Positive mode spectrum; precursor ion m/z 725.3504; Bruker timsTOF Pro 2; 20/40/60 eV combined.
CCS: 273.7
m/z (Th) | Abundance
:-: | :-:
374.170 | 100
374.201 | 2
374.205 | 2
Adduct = [2M+Na]+
Neutral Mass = 351.1808
Formula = C18H21N7O
Fragments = 374.170 C18H21N7NaO+
